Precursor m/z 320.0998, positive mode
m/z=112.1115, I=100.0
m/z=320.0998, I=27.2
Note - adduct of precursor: [M+H]+
Which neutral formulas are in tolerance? C14H17N5S2 (0.0 ppm), C12H19FN3O2PS (+1.8 ppm), C12H21Cl2F2NO2 (+2.5 ppm), C10H17ClF3N3O3 (+4.6 ppm); 30 CHNOPSFCl formulas within 5 ppm
Determine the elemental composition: C14H17N5S2
Going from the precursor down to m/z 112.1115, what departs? C7H4N4S2
Count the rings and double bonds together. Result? 9
Anyone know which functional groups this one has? tertiary amine, thiophene
Tentative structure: c1csc(-c2nn3c(CN4CCCCCC4)nnc3s2)c1
Instrument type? Orbitrap ID-X
Collision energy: NCE 15
